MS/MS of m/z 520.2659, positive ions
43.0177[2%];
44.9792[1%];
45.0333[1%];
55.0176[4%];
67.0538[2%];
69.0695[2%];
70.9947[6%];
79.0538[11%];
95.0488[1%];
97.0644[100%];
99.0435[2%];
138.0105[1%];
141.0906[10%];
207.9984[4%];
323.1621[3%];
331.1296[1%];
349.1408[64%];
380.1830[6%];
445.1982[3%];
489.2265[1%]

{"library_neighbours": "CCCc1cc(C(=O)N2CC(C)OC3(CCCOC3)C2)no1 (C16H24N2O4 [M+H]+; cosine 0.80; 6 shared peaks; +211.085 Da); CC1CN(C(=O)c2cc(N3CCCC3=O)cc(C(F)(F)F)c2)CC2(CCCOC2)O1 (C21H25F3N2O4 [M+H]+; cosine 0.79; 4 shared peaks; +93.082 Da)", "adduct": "[M+H]+", "candidate_formulas": "C18H43FN7O3PS2 (-0.8 ppm), C27H33N7O4 (-1.5 ppm), C27H35F6NO2 (+2.7 ppm), C18H40F2N7O4PS (+3.5 ppm), C23H40F2N5O2PS (-4.3 ppm); 108 CHNOPSFCl formulas within 5 ppm", "formula": "C27H33N7O4", "fragments": "349.1408 C18H17N6O2+; 97.0644 C6H9O+; 79.0538 C6H7+", "class": "N-phenylureas", "groups": "urea; benzene ring; morpholine; pyrazole; pyrimidine", "smiles": "CNC(=O)Nc1ccc(-c2nc(N3CC4CCC(C3)O4)c3cnn(C4CCC5(CC4)OCCO5)c3n2)cc1", "instrument": "Orbitrap ID-X", "collision_energy": "NCE 60%"}
